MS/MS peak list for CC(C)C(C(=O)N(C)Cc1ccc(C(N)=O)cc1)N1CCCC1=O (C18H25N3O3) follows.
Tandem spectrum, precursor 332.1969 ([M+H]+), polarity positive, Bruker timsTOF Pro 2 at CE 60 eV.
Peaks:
strong (>30%): 140.1082 98.0607 86.0604
medium (5-30%): 112.1132 106.0665 72.0810 70.0665 69.0342
weak (<5%): 84.0814
CCS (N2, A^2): 173.8
